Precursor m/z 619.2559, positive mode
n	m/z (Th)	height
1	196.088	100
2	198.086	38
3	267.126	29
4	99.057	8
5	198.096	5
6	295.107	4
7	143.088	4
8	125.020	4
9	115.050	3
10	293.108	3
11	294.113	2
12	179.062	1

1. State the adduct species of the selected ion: [2M+H]+
2. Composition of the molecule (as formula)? C15H20ClN3O2
3. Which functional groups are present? amide, urea, benzene ring, piperidine, aryl chloride
4. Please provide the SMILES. CC(NC(N)=O)C(=O)N1CCCCC1c1cccc(Cl)c1
5. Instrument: Bruker timsTOF Pro 2
6. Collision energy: 60 eV
7. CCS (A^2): 230.9
